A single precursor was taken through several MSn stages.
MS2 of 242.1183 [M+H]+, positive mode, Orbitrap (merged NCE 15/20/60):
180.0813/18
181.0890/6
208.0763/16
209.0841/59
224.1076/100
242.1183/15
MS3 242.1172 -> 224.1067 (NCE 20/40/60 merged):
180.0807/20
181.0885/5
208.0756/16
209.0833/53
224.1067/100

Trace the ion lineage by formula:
C15H16NO2+ -(H2O)-> C15H14NO+
formula	C15H15NO2
class	Benzene and substituted derivatives / Benzoic acids and derivatives
smiles	Cc1cccc(Nc2ccccc2C(=O)O)c1C
name	mefenamic acid
